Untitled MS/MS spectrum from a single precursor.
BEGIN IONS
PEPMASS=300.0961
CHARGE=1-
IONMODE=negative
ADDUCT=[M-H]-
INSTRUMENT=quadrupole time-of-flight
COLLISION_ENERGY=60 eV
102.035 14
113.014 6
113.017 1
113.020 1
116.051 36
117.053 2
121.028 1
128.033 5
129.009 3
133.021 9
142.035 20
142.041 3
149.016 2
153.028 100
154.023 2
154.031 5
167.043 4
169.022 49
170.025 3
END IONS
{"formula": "C16H13F2N3O", "smiles": "CC(=O)Nc1cc(F)c(F)cc1NCc1ccccc1C#N", "name": "N-(2-{[(2-cyanophenyl)methyl]amino}-4,5-difluorophenyl)acetamide"}
